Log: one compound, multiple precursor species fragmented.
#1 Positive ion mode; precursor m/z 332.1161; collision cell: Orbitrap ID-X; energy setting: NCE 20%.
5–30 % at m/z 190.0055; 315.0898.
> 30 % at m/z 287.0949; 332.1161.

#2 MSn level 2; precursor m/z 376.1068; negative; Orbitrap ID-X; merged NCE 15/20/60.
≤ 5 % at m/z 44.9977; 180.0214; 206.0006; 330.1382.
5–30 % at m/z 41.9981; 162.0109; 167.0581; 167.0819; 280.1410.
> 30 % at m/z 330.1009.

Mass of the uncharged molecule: 331.1088 from 332.1161 as [M+H]+; 331.1086 from 376.1068 as [M+HCOO]-.
Q: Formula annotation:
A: C17H18ClN3O2
Q: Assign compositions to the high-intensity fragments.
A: from the [M+HCOO]- precursor, 330.1009 C17H17ClN3O2-; 167.0819 C8H11N2O2-; 162.0109 C9H5ClN-; 41.9981 CNO-
Q: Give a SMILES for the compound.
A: NC(=O)C1(NC(=O)c2ccc(Cl)c3ncccc23)CCCCC1
Q: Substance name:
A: N-(1-carbamoylcyclohexyl)-8-chloroquinoline-5-carboxamide
